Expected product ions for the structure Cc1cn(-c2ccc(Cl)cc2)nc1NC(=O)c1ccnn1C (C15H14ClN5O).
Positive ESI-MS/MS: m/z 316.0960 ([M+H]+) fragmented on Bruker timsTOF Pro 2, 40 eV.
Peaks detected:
83.061 (196) [C4H7N2+], 95.061 (66), 109.041 (443) [C5H5N2O+], 111.000 (53) [C6H4Cl+], 131.074 (80), 152.015 (62), 155.061 (184) [C10H7N2+], 164.027 (90), 180.056 (88) [C11H6N3+], 181.063 (68), 189.022 (159) [C10H6ClN2+], 191.038 (103) [C10H8ClN2+], 206.049 (119) [C10H9ClN3+], 216.033 (999) [C11H7ClN3+], 234.044 (475) [C11H9ClN3O+], 298.086 (273) [C15H13ClN5+]
